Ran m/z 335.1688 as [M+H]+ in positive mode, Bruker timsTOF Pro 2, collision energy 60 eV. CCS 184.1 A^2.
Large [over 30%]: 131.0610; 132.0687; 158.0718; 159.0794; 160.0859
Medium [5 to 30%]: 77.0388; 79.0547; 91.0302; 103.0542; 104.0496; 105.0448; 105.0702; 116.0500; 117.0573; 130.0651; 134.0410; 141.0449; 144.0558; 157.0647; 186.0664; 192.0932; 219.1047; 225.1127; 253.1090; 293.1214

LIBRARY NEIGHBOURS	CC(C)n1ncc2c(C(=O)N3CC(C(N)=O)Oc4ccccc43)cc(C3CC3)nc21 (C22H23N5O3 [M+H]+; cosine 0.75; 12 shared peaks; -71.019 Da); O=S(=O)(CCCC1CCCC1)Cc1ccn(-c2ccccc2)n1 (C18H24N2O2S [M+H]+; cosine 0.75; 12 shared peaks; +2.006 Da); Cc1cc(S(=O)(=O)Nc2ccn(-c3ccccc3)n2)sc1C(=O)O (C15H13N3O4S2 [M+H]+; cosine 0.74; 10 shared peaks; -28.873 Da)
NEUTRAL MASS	334.1605
CANDIDATE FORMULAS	C17H20F2N4O (+3.0 ppm), C18H29Cl2F (-4.5 ppm), C11H23ClN8O2 (-5.2 ppm), C14H27ClN4OS (+6.3 ppm), C14H24F2N4OS (-7.1 ppm); 36 CHNOPSFCl formulas within 10 ppm
FORMULA	C17H20F2N4O
SMILES	CC(C)n1ncc2c(C(=O)N3CC(F)C(F)C3)cc(C3CC3)nc21
NAME	(3R,4S)-1-[6-cyclopropyl-1-(propan-2-yl)-1H-pyrazolo[3,4-b]pyridine-4-carbonyl]-3,4-difluoropyrrolidine
